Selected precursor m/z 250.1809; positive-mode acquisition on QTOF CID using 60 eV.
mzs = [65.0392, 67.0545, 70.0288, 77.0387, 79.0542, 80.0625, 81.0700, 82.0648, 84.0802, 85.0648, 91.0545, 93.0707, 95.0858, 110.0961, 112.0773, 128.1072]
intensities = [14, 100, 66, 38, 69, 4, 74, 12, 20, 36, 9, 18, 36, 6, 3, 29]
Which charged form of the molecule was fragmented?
[M+H-H2O]+
Which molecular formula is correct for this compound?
C15H25NO3
Molecular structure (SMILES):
O=C(CC1(O)CCCCC1)N1CCOC2CCCC21
